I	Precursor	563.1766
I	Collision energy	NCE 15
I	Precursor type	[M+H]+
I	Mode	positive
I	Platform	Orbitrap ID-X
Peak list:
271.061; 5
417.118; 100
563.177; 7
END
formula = C27H30O13
precursor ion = C27H31O13+
fragments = 417.118 C21H21O9+, 271.061 C15H11O5+
neutral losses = C6H10O4 (an anhydro-deoxyhexose) to 417.118
class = Phenylpropanoids and polyketides > Isoflavonoids > Isoflavonoid O-glycosides
np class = Shikimates and Phenylpropanoids; Isoflavonoids; Isoflavones
smiles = CC1OC(Oc2ccc(-c3coc4cc(OC5OC(C)C(O)C(O)C5O)cc(O)c4c3=O)cc2)C(O)C(O)C1O
main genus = Streptomyces
